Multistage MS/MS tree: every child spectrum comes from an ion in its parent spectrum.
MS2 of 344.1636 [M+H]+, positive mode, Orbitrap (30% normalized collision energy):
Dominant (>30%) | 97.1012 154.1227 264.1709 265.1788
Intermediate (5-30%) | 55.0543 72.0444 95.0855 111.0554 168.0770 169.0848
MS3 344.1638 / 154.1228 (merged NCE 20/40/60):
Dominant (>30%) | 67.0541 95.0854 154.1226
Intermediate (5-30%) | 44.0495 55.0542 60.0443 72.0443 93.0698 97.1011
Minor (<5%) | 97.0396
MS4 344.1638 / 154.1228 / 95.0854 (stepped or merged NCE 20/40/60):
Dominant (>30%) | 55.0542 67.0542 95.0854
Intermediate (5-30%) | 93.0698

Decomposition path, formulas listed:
C15H26N3O4S+, minus C6H10N2O3S gives C9H16NO+, minus C2H5NO gives C7H11+
{"formula": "C15H25N3O4S", "smiles": "CN(CC1CCCCC1)C(=O)c1nnc(C(C)(C)S(C)(=O)=O)o1", "name": "N-(cyclohexylmethyl)-5-(2-methanesulfonylpropan-2-yl)-N-methyl-1,3,4-oxadiazole-2-carboxamide"}
